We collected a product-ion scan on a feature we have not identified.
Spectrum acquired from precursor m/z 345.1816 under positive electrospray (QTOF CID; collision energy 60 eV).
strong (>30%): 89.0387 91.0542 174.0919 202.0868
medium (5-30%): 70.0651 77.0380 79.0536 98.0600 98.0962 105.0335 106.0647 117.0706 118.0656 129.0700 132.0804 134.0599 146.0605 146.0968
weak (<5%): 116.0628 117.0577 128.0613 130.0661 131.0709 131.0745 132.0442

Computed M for [M+H]+: 345.1816 - 1.0073 = 344.1743
How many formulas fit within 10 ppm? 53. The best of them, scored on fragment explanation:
C12H24N8O2S +0.1 ppm, 88%
C19H24N2O4 +2.1 ppm, 100%
C13H25N6O3P +5.1 ppm, 88%
C17H21FN6O -5.1 ppm, 99%
In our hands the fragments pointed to C19H24N2O4: +2.1 ppm, RDBE 9.
Product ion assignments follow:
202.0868 C12H12NO2+, loss of C7H13NO2
174.0919 C11H12NO+, loss of C8H13NO3
118.0656 C8H8N+, loss of C11H17NO4
106.0647 C7H8N+, loss of C12H17NO4
105.0335 C7H5O+, loss of C12H20N2O3; benzoyl
98.0962 C6H12N+, loss of C13H13NO4
98.0600 C5H8NO+, loss of C14H17NO3
91.0542 C7H7+, loss of C12H18N2O4; benzyl/tropylium
89.0387 C7H5+, loss of C12H20N2O4
Substructure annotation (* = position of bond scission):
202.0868 *C(=O)c1ccc(CN2CCCC2=O)cc1
174.0919 *c1ccc(CN2CCCC2=O)cc1
105.0335 *C(=O)c1ccc(*)cc1
98.0962 *NC1(*)CCCCC1
The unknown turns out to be 1-{4-[(2-oxopyrrolidin-1-yl)methyl]benzamido}cyclohexane-1-carboxylic acid; its formula is C19H24N2O4 and its SMILES is C1(=O)CCCN1Cc1ccc(C(=O)NC2(C(=O)O)CCCCC2)cc1.
